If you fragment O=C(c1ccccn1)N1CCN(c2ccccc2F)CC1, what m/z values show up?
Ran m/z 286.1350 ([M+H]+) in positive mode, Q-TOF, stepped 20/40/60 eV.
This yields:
strong (>30%): 78.034 [C5H4N+] 149.072 [C8H9N2O+]
medium (5-30%): 105.045 [C6H5N2+] 106.029 [C6H4NO+] 175.087 [C10H11N2O+] 243.094 [C14H12FN2O+] 268.126 [C16H15FN3+] 286.136 [C16H17FN3O+]
Collision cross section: 164.3
